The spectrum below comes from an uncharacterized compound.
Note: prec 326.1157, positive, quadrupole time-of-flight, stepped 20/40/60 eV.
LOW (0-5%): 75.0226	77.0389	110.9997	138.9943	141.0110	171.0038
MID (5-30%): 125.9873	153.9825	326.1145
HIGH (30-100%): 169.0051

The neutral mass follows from [M+H]+ as 326.1157 - 1.0073 = 325.1084 Da.
For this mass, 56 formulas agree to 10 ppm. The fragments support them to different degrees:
C9H19F4N3O3S +0.3 ppm, 95%
C16H20ClNO4 +1.0 ppm, 99%
C14H19N3O4S -3.7 ppm, 99%
C12H18F3N3O2S +3.8 ppm, 98%
C10H15N9O2S +4.6 ppm, 96%
Fragment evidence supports C16H20ClNO4 and C14H19N3O4S equally; accepted formula C16H20ClNO4 at +1.0 ppm with RDBE 7.
With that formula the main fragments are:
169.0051 C8H6ClO2+, loss of C8H15NO2
153.9825 C7H3ClO2+, loss of C9H18NO2
138.9943 C7H4ClO+, loss of C9H17NO3
125.9873 C6H3ClO+, loss of C10H18NO3
110.9997 C6H4Cl+, loss of C10H17NO4
So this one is 2-chloro-N-[(1R,3R)-3-hydroxy-7-oxaspiro[3.5]nonan-1-yl]-6-methoxybenzamide, C16H20ClNO4, with SMILES COc1cccc(Cl)c1C(=O)NC1CC(O)C12CCOCC2.
